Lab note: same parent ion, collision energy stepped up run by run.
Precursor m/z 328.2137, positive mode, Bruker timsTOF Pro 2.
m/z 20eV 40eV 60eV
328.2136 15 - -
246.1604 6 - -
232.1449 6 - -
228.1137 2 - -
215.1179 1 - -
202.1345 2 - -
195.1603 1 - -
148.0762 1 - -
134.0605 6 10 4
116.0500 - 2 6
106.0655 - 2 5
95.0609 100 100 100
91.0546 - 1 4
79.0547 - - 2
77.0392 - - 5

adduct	[M+H]+
formula	C18H25N5O
smiles	CNc1ccccc1C(=O)N1CCCN(Cc2cnn(C)c2)CC1
